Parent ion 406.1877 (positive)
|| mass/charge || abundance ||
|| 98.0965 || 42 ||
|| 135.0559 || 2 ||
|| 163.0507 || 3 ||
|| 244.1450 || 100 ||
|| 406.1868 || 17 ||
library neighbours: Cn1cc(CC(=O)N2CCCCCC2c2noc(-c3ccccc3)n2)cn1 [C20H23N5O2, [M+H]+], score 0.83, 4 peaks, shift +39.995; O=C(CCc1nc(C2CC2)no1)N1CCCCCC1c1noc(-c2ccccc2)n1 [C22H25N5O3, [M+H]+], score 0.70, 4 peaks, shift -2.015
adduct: [M+H]+
formula: C22H23N5O3
fragments: 244.1450 C14H18N3O+, 163.0507 C8H7N2O2+, 98.0965 C6H12N+
groups: amide, benzene ring, pyridine
smiles: O=C(NCC(=O)N1CCCCCC1c1noc(-c2ccccc2)n1)c1cccnc1
instrument: Bruker timsTOF Pro 2
collision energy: 20 eV
ccs: 192.3
